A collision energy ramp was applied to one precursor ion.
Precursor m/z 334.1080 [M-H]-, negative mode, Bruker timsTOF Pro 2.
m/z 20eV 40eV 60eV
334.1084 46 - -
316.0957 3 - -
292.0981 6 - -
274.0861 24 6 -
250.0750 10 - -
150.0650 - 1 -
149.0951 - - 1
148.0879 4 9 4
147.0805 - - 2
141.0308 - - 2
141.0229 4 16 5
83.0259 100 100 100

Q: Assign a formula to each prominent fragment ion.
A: 274.0861 C13H13ClN5-; 250.0750 C12H13ClN3O-; 141.0229 C6H6ClN2-; 83.0259 C3H3N2O-
Q: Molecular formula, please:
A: C15H18ClN5O2
Q: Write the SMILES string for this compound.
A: Cc1nc(C2(NC(=O)c3[nH]nc(C4CC4)c3Cl)CCCC2)no1
Q: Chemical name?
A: 4-chloro-3-cyclopropyl-N-[1-(5-methyl-1,2,4-oxadiazol-3-yl)cyclopentyl]-1H-pyrazole-5-carboxamide
